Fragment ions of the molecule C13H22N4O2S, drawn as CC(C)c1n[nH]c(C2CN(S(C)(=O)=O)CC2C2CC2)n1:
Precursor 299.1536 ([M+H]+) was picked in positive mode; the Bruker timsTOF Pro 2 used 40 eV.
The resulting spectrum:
> 30 % at m/z 191.130 [C10H15N4+]; 192.150 [C11H18N3+].
5–30 % at m/z 178.135 [C10H16N3+]; 150.103 [C8H12N3+]; 138.104 [C7H12N3+]; 176.116; 177.118; 205.146 [C11H17N4+]; 112.088 [C5H10N3+]; 162.103 [C9H12N3+]; 125.095; 188.119 [C11H14N3+].
